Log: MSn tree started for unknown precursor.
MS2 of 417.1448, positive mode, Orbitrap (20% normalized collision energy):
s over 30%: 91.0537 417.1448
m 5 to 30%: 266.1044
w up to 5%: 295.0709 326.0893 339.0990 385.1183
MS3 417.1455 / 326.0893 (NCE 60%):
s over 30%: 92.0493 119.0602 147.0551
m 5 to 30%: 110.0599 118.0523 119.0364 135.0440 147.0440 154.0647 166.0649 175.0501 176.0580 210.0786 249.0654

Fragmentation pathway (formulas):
C24H21N2O5+, minus C7H7 gives C17H14N2O5+
{"adduct": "[M+H]+", "formula": "C24H20N2O5", "smiles": "COC(=O)c1ccc(Oc2cn[nH]c2-c2ccc(OCc3ccccc3)cc2O)cc1", "name": "methyl 4-({3-[4-(benzyloxy)-2-hydroxyphenyl]-1H-pyrazol-4-yl}oxy)benzoate"}
